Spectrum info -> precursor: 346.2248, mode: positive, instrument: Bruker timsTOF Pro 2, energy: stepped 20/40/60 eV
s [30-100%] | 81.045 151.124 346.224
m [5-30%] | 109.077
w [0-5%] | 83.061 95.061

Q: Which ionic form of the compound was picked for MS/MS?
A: [M+H]+
Q: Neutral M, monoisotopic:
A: 345.2165
Q: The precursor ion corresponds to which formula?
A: C18H28N5O2+
Q: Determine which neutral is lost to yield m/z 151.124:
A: C9H13N3O2
Q: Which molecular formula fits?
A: C18H27N5O2
Q: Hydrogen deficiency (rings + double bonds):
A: 8
Q: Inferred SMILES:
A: CCC(CC)n1ccc(CN2CC3COCC3(c3nnc(C)o3)C2)n1
